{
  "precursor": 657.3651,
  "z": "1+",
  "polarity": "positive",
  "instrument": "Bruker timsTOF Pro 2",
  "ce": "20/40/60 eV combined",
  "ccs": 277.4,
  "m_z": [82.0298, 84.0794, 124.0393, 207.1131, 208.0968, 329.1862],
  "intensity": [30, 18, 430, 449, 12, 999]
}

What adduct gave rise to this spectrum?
[2M+H]+
What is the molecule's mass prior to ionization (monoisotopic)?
328.1787
State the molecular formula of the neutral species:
C19H24N2O3
Propose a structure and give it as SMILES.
Cc1ccc(C)c(OC2CCN(C(=O)c3c(C)noc3C)CC2)c1
